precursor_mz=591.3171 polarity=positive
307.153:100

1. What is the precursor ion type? [2M+Na]+
2. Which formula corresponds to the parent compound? C16H20N4O
3. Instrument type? Bruker timsTOF Pro 2
4. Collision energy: 20 eV
5. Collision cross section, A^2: 264.6
